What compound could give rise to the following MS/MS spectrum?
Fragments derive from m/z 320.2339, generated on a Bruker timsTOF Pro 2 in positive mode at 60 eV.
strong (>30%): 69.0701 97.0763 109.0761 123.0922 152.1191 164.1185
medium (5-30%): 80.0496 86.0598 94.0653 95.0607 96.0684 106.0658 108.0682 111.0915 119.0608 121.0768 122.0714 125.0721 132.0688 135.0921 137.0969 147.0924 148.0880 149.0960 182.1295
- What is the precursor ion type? [M+H]+
- Monoisotopic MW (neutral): 319.2260
- Elemental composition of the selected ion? C18H30N3O2+
- Identify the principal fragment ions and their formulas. 164.1185 C9H14N3+, 152.1191 C8H14N3+, 147.0924 C9H11N2+, 123.0922 C7H11N2+, 109.0761 C6H9N2+, 97.0763 C5H9N2+, 86.0598 C4H8NO+, 69.0701 C5H9+
- What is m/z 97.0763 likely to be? C5H9N2+
- Single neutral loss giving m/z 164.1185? C9H16O2
- Give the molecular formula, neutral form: C18H29N3O2
- how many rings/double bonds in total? 6
- Which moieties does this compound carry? amide, pyrazole
- Which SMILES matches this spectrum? C1(c2cn(C)nc2C)OCCC1NC(=O)C1CC(C(C)(C)C)C1
